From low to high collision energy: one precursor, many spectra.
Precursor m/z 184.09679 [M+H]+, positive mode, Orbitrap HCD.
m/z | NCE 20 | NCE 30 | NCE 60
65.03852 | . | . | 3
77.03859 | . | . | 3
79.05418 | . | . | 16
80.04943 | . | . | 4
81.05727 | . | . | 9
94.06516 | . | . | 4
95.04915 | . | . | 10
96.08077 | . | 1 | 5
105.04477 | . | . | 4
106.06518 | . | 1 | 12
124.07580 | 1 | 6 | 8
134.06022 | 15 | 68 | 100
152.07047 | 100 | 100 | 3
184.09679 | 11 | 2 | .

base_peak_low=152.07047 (C8H10NO2+); base_peak_high=134.06022 (C8H8NO+)
fragments: 152.07047 C8H10NO2+; 134.06022 C8H8NO+; 106.06518 C7H8N+
formula: C9H13NO3
np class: Alkaloids; Nicotinic acid alkaloids
smiles: c1(O)c(C)ncc(CO)c1COC
name: Ginkgotoxin
